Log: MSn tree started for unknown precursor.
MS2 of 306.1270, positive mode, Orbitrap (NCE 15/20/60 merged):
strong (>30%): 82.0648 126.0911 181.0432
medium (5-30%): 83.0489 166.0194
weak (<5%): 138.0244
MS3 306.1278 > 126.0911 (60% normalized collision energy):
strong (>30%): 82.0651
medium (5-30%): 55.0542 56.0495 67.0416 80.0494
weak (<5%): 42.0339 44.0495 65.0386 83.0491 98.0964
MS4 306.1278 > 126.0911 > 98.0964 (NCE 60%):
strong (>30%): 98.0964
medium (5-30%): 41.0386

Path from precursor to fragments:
C15H20N3O2S+ -(C8H8N2OS)-> C7H12NO+ -(CO)-> C6H12N+
1. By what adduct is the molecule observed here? [M+H]+
2. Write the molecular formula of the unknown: C15H19N3O2S
3. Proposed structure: COc1ccc2nc(NC(=O)CC3CCNCC3)sc2c1
